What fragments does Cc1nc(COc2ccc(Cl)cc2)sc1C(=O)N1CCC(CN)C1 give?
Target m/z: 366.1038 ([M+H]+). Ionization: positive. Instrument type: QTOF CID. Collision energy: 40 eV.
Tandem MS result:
- high: 139.009
- mid: 111.014 [C5H5NS+],203.041,238.009 [C11H9ClNOS+],239.109,266.004 [C12H9ClNO2S+]
- low: 168.988,178.042,194.037,209.075 [C10H13N2OS+]
Collision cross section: 194.9
